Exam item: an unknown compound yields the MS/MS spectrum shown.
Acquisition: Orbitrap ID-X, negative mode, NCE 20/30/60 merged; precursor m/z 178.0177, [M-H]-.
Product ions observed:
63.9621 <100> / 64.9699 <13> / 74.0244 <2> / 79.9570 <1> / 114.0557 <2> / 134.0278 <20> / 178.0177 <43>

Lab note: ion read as [M-H]-, so M = 178.0177 + 1.0073 = 179.0250 Da.
Filtering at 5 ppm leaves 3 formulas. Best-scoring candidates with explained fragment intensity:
C8H6ClN3 -0.3 ppm, 0%
C5H9NO4S -1.4 ppm, 100%
C6H2FN5O +3.6 ppm, 0%
Note: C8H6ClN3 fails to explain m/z 63.9621, but C5H9NO4S accounts for it as O2S-.
Fragment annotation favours C5H9NO4S, with a -1.4 ppm error and RDBE of 2.
Annotated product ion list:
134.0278 C4H8NO2S-, loss of carbon dioxide (CO2)
64.9699 HO2S-, loss of C5H7NO2
63.9621 O2S-, loss of C5H8NO2
Annotation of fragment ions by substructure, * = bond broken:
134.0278 *CN1CCCS1(=O)=O
In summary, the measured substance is O=C(O)CN1CCCS1(=O)=O, of composition C5H9NO4S.
